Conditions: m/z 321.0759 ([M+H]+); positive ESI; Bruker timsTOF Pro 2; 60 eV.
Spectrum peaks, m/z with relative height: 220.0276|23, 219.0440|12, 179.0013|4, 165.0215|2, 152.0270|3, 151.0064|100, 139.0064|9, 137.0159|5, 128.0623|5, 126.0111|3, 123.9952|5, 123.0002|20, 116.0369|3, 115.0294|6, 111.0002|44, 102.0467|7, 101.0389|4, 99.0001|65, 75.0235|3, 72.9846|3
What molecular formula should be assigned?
C14H13ClN4O3
What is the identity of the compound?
1-[1-(2-chlorophenyl)-5-methyl-1H-1,2,4-triazole-3-amido]cyclopropane-1-carboxylic acid
Putative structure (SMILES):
c1cccc(-n2nc(C(=O)NC3(C(=O)O)CC3)nc2C)c1Cl
